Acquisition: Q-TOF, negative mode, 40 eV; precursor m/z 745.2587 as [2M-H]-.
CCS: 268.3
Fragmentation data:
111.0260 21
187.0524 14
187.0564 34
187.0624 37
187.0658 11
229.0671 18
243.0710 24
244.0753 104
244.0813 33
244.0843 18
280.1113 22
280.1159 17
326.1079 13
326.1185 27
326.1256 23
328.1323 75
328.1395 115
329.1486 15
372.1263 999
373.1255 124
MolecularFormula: C20H20FNO5. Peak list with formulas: 187.0564 C12H8FO-. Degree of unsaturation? 11. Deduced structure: O=C(O)CN(C(=O)c1ccc(Oc2cccc(F)c2)cc1)C1CCOCC1.
